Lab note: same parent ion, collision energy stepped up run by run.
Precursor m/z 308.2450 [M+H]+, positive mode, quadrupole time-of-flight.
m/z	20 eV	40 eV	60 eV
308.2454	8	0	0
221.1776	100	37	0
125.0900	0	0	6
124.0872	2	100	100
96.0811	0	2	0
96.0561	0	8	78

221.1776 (C12H21N4+) is most intense at low collision energy but is overtaken by 124.0872 (C6H10N3+) at high collision energy.
1. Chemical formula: C16H29N5O
2. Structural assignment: CCn1nc(C)c(CN2CCCC(N3CCOCC3)CC2)n1
